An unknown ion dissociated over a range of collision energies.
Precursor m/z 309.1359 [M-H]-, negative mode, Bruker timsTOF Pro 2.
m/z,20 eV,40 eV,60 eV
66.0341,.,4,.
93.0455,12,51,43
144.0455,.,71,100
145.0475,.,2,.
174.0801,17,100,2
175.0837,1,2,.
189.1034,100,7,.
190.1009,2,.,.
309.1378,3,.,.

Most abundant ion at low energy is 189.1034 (C11H13N2O-); at high energy it is 144.0455 (C9H6NO-).
Question: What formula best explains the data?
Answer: C17H18N4O2
Question: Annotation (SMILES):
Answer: COc1ccc2[nH]cc(CCNC(=O)Nc3cccnc3)c2c1
Question: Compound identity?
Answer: 3-[2-(5-methoxy-1H-indol-3-yl)ethyl]-1-(pyridin-3-yl)urea
